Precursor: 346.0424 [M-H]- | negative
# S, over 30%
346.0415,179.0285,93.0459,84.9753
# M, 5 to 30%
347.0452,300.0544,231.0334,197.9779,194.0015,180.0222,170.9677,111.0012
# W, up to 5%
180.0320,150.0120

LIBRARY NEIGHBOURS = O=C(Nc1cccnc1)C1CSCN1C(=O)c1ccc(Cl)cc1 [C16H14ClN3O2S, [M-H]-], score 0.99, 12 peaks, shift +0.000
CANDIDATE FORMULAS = C16H14ClN3O2S (+0.4 ppm), C14H10FN5O3S (+2.4 ppm), C8H12F3N5O5S (-4.2 ppm); 106 CHNOPSFCl formulas within 10 ppm
FORMULA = C16H14ClN3O2S
GROUPS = amide, thioether, benzene ring, pyridine, aryl chloride
SMILES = O=C(Nc1ccncc1)C1CSCN1C(=O)c1ccc(Cl)cc1
INSTRUMENT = Bruker timsTOF Pro 2
COLLISION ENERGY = stepped 20/40/60 eV
CCS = 180.8
